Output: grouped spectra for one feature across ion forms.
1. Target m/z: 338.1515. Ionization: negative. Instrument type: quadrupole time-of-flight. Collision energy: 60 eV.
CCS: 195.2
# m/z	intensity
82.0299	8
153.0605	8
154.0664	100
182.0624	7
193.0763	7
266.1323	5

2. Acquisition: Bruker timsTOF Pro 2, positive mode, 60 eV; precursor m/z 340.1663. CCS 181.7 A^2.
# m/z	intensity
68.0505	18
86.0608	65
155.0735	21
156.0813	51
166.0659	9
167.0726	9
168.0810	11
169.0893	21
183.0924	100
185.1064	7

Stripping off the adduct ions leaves 339.1588 from 338.1515 as [M-H]-, 339.1590 from 340.1663 as [M+H]+.
Question: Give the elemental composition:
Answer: C19H21N3O3
Question: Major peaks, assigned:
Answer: from the [M+H]+ precursor, 183.0924 C12H11N2+; 169.0893 C12H11N+; 156.0813 C11H10N+; 155.0735 C11H9N+; 86.0608 C4H8NO+
Question: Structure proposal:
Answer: CC(=O)N1CC(O)CC1C(=O)NCc1ccnc(-c2ccccc2)c1
